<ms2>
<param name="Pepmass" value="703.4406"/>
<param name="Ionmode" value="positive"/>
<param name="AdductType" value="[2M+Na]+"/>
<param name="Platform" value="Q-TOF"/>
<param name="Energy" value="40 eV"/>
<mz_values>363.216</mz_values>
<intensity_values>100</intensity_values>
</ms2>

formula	C20H28N4O
